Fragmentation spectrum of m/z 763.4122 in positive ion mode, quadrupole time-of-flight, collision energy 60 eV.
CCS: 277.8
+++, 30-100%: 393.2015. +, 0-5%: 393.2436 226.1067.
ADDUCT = [2M+Na]+
FORMULA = C19H26N6O2
FRAGMENTS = 393.2015 C19H26N6NaO2+; 226.1067 C10H13N5Na+
SMILES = Cc1cc(C)nc(-n2nc(C)cc2NC(=O)CN2CCC3(CCOC3)C2)n1
